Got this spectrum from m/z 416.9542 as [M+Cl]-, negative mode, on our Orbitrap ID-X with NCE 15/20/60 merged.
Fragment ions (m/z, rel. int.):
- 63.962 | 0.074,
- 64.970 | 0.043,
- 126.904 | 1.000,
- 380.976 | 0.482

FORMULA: C11H15IN2O3S
SMILES: O=S(=O)(NCc1cccc(I)c1)N1CCOCC1
NAME: N-[(3-iodophenyl)methyl]morpholine-4-sulfonamide
